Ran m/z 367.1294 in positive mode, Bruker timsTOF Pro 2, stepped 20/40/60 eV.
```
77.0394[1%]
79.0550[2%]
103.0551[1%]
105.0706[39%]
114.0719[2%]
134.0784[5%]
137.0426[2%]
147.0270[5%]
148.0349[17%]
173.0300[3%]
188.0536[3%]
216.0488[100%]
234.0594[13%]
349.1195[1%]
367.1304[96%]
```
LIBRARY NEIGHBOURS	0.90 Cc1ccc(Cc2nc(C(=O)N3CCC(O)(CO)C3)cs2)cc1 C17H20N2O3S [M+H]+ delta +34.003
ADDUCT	[M+H]+
FORMULA	C18H20F2N2O2S
SMILES	Cc1ccc(Cc2nc(C(=O)N3CCC(O)(C(F)F)CC3)cs2)cc1
